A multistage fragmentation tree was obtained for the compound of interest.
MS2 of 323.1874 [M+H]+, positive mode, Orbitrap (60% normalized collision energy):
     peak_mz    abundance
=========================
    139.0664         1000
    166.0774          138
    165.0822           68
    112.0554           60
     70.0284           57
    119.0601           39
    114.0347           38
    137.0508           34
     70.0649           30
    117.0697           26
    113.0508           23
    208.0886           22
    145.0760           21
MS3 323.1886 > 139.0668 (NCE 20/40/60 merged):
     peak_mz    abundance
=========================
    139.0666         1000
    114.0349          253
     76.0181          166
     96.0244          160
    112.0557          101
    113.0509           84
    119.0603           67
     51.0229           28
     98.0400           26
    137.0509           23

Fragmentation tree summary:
C16H24FN4O2+ -(C9H16N2O2)-> C7H8FN2+
Q: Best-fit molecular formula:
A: C16H23FN4O2
Q: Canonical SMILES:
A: CC1(CNC(=O)N2CCN(c3ncccc3F)CC2)CCOC1
